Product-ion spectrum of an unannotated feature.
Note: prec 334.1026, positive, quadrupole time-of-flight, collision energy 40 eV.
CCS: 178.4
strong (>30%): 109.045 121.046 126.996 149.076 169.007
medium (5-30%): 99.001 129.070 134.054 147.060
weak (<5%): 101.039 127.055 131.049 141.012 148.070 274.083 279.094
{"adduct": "[M+H]+", "formula": "C16H16FN3O2S", "smiles": "CC(=O)Nc1nc(C(=O)NCC2(c3ccc(F)cc3)CC2)cs1"}
